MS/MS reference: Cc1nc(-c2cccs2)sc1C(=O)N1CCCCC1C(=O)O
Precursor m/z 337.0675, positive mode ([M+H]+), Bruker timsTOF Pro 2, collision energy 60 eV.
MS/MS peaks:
BIG PEAKS (over 30%): 126.968 110.007 182.010
MID-SIZE PEAKS (5 to 30%): 84.081 226.000 179.994 128.071
SMALL PEAKS (up to 5%): 207.989 150.038 73.012 138.968
